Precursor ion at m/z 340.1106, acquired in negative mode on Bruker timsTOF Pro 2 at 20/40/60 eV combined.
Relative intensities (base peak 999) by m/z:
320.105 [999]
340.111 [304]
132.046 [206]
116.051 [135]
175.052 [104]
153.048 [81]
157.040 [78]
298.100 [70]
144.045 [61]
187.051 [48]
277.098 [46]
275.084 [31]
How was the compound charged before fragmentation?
[M-H]-
Composition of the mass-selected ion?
C18H15FN3O3-
Major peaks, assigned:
320.105 C18H14N3O3-; 175.052 C9H7N2O2-; 153.048 C7H6FN2O-; 132.046 C8H6NO-; 116.051 C8H6N-
Formula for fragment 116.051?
C8H6N-
State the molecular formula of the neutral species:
C18H16FN3O3
Ring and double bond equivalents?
12
Structure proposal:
CC(=O)Nc1cc(C(=O)N2c3ccccc3CC2C(N)=O)ccc1F
Proper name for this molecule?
(2S)-1-(3-acetamido-4-fluorobenzoyl)-2,3-dihydro-1H-indole-2-carboxamide
